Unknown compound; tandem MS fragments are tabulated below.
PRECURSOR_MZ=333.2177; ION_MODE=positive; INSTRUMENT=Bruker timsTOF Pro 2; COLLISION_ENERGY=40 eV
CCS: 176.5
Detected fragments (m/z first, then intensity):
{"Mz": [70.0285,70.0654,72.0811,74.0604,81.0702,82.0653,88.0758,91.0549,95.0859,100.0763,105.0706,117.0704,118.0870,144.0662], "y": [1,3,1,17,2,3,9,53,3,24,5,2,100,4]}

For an [M+H]+ ion, the uncharged species has mass 333.2177 - 1.0073 = 332.2104 Da.
18 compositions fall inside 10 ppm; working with C19H28N2O3 (+1.3 ppm; RDBE 7).
Observed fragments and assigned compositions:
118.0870 C5H12NO2+, loss of C14H17NO
100.0763 C5H10NO+, loss of C14H19NO2; methylene-morpholinium
91.0549 C7H7+, loss of C12H22N2O3; benzyl/tropylium
88.0758 C4H10NO+, loss of C15H19NO2
74.0604 C3H8NO+, loss of C16H21NO2
Substructures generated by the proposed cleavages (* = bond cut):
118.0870 *N1CCOC(CO)C1
100.0763 *CC1CN(*)CCO1
91.0549 *Cc1ccccc1
88.0758 *C1CN(*)CCO1
Identified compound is N-(1-cyclopentyl-2-phenylethyl)-2-(hydroxymethyl)morpholine-4-carboxamide; C19H28N2O3; C1CCC(C(Cc2ccccc2)NC(=O)N2CCOC(CO)C2)C1
